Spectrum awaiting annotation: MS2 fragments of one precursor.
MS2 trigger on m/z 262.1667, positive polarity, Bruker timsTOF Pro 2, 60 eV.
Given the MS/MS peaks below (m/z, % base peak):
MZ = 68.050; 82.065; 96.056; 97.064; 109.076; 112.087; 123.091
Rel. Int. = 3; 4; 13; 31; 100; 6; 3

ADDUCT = [M+H]+
PRECURSOR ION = C13H20N5O+
FORMULA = C13H19N5O
SMILES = n1cc(CCC(=O)N(C)c2ccn(C)n2)c(C)n1C
